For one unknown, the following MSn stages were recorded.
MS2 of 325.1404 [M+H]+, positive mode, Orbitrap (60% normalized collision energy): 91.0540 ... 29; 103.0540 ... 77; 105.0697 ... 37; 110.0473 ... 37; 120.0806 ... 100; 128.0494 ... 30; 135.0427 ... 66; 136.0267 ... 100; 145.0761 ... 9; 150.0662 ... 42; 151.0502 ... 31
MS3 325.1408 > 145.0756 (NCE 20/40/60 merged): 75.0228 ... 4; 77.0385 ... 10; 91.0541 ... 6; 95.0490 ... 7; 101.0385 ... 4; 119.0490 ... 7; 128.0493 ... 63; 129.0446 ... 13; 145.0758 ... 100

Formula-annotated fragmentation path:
C16H17N6O2+ -(C7H8N4O2)-> C9H9N2+
FORMULA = C16H16N6O2
SMILES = COc1ncccc1NC(=O)C(Cc1ccccc1)n1cnnn1
